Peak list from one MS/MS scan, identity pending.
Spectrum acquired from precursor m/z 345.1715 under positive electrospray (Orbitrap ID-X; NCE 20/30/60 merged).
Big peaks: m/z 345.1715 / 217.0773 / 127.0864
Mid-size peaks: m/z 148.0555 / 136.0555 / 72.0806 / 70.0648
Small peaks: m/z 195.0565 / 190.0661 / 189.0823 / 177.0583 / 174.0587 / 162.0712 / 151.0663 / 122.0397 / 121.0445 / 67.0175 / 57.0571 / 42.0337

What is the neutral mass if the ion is [M+H]+? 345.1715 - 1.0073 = 344.1642 Da.
5 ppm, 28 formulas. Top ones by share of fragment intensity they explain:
C18H21FN4O2 -1.8 ppm, 100%
C9H23F2N8O2P -2.2 ppm, 88%
C19H25N2O2P -3.3 ppm, 86%
Top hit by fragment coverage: C18H21FN4O2 [-1.8 ppm, RDBE 10]
Key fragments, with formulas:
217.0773 C12H10FN2O+, loss of C6H12N2O
127.0864 C6H11N2O+, loss of C12H11FN2O
72.0806 C4H10N+, loss of C14H12FN3O2
70.0648 C4H8N+, loss of C14H14FN3O2
67.0175 C4H3O+, loss of C14H19FN4O
42.0337 C2H4N+, loss of C16H18FN3O2
Portions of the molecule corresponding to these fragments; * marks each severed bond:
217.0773 *C(=O)c1c(C)nn(-c2ccc(F)cc2)c1C
127.0864 *N1CC(=O)N(C)C(C)C1
72.0806 *CC(C)N(*)C
70.0648 *CC(C)N(*)C
It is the C18H21FN4O2 compound drawn as Cc1nn(-c2ccc(F)cc2)c(C)c1C(=O)N1CC(=O)N(C)C(C)C1.
